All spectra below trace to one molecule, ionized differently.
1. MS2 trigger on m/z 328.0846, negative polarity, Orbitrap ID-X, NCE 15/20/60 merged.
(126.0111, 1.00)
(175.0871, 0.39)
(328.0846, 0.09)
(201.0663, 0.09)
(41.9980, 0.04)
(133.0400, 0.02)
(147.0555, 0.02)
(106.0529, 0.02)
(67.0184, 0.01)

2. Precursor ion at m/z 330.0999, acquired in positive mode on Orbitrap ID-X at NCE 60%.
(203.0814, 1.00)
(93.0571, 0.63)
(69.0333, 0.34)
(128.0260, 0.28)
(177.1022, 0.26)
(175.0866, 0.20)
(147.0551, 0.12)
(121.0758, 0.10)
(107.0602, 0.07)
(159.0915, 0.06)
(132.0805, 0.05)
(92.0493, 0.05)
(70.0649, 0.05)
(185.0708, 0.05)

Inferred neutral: 329.0919 from 328.0846 as [M-H]-; 329.0926 from 330.0999 as [M+H]+
Q: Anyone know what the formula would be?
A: C17H16ClN3O2
Q: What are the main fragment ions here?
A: from the [M+H]+ precursor, 203.0814 C11H11N2O2+, 177.1022 C10H13N2O+, 128.0260 C6H7ClN+, 93.0571 C6H7N+, 69.0333 C4H5O+
Q: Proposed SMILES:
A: O=C(Nc1ccc(Cl)cc1)Nc1ccc(N2CCCC2=O)cc1
